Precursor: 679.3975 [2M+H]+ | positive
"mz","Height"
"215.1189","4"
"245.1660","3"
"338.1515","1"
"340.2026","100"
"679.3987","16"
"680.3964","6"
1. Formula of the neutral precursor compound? C20H25N3O2
2. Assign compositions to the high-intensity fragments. 340.2026 C20H26N3O2+; 215.1189 C13H15N2O+
3. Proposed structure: O=C(NCc1ccc(Cn2ccccc2=O)cc1)NCC1CCCC1
4. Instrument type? Bruker timsTOF Pro 2
5. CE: 20 eV
6. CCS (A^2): 254.9
